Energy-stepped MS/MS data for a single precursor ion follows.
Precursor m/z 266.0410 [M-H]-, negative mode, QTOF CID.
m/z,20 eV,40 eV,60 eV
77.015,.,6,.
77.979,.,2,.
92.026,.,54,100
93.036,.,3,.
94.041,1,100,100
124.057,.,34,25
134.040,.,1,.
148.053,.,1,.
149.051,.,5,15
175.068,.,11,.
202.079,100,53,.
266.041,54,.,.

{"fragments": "94.041 C4H4N3-", "formula": "C11H10FN3O2S", "smiles": "Cc1cc(F)cc(S(=O)(=O)Nc2ncccn2)c1"}
